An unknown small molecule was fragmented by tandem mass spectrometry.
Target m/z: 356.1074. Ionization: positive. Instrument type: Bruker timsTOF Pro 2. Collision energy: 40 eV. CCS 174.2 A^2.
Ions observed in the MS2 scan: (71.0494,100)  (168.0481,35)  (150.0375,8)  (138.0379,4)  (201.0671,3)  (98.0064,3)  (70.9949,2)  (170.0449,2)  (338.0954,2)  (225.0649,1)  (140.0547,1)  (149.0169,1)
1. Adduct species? [M+H]+
2. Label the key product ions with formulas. 168.0481 C8H10NOS+; 150.0375 C8H8NS+; 71.0494 C4H7O+
3. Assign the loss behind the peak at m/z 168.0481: C10H8N2O2
4. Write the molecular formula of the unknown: C18H17N3O3S
5. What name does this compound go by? 2-(3-{[2-(oxolan-2-yl)-1,3-thiazol-4-yl]methoxy}phenoxy)pyrimidine
6. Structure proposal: c1cnc(Oc2cccc(OCc3csc(C4CCCO4)n3)c2)nc1
